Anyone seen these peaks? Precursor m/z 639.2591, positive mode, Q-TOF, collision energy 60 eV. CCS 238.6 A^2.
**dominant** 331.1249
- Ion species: [2M+Na]+
- MolecularFormula: C13H19F3N2O3
- Ion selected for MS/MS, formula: C26H38F6N4NaO6+
